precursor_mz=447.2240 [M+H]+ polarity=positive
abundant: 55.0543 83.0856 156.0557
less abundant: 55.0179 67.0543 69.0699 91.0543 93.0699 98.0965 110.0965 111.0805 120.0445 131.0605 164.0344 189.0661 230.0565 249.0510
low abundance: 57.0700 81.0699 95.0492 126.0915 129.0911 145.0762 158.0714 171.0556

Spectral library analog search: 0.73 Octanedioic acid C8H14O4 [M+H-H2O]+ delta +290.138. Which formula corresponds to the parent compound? C22H30N4O6. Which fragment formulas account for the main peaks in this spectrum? 156.0557 C9H6N3+, 83.0856 C6H11+, 55.0543 C4H7+. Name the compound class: Phenylcarbamic acid esters. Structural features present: amide; carbamate; benzene ring. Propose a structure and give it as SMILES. CC(C)(C)OC(=O)Nc1ccc(-c2cc(C(=O)NCCCCCCC(=O)NO)no2)cc1. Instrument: Orbitrap ID-X. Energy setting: 60% (normalized).
